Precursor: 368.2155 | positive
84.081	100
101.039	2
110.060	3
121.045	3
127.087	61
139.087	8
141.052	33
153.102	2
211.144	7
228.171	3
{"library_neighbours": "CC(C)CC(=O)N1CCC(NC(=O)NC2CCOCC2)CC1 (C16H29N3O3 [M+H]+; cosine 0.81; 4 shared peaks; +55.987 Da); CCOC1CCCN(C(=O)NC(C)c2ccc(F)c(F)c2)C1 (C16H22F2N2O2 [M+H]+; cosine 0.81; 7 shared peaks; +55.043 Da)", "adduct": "[M+H]+", "formula": "C19H27F2N3O2", "fragments": "141.052 C8H7F2+, 127.087 C6H11N2O+, 84.081 C5H10N+", "diagnostic_ions": "84.081 = tetrahydropyridinium (piperidine type)", "smiles": "CC(NC(=O)N1CCCC(NC2CCOCC2)C1)c1ccc(F)cc1F", "instrument": "Bruker timsTOF Pro 2", "collision_energy": "40 eV", "ccs": "184.7"}
